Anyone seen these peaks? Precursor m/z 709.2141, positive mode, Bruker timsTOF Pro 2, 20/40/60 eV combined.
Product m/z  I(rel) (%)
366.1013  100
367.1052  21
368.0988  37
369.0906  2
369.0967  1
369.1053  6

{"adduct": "[2M+Na]+", "neutral_mass": "343.1121", "formula": "C15H22ClN3O2S"}
